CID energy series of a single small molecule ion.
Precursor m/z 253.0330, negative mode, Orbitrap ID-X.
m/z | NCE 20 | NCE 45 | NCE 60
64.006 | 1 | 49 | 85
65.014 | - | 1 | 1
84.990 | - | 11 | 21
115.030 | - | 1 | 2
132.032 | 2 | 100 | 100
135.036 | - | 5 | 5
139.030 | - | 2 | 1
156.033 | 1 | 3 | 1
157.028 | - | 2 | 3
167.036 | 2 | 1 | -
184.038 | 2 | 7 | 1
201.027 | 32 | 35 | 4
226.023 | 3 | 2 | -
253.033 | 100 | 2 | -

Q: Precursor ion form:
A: [M-H]-
Q: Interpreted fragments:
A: 201.027 C8H4F3N2O-, 84.990 CF3O-
Q: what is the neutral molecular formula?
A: C10H5F3N4O
Q: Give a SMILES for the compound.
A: N#CC(C#N)=NNc1ccc(OC(F)(F)F)cc1
Q: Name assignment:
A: FCCP
